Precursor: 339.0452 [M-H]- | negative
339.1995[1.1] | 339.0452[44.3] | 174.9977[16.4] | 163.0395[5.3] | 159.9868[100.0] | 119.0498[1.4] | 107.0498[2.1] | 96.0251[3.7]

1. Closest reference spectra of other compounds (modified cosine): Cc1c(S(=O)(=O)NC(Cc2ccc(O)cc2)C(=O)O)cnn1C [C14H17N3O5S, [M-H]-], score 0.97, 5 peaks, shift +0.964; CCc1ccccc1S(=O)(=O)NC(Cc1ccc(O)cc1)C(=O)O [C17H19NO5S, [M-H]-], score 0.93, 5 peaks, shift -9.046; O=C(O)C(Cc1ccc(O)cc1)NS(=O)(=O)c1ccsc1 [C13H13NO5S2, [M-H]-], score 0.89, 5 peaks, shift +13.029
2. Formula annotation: C14H13FN2O5S
3. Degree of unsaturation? 9
4. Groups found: carboxylic acid; phenol; sulfonamide; benzene ring; pyridine; aryl fluoride
5. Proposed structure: O=C(O)C(Cc1ccc(O)cc1)NS(=O)(=O)c1cncc(F)c1
6. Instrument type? Orbitrap ID-X
7. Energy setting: 20% (normalized)
